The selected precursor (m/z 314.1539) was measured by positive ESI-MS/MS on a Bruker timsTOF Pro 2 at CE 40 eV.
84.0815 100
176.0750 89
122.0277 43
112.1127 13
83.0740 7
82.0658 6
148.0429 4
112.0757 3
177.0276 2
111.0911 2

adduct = [M+H]+
candidate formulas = C14H23N3O3S (+2.0 ppm), C13H28ClNO3S (-3.9 ppm), C8H24N7O2PS (+5.2 ppm), C12H20FN7S (-6.0 ppm), C15H24NO4P (+7.4 ppm); 33 CHNOPSFCl formulas within 10 ppm
formula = C14H23N3O3S
smiles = CCS(=O)(=O)N1CCCC(C(=O)NCC2(C#N)CCC2)C1
